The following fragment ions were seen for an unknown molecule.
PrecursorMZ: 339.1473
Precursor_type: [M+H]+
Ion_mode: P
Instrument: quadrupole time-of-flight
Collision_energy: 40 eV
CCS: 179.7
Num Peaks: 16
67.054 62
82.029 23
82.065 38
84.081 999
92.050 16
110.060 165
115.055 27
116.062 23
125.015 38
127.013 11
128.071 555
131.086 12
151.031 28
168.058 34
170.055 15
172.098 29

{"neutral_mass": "338.1397", "fragments": "128.071 C6H10NO2+; 110.060 C6H8NO+; 84.081 C5H10N+; 82.065 C5H8N+; 67.054 C5H7+", "formula": "C17H23ClN2O3", "groups": "alcohol, urea, benzene ring, piperidine, aryl chloride", "smiles": "C(CO)OC1CCCN(C(=O)NC2CC2c2cccc(Cl)c2)C1"}
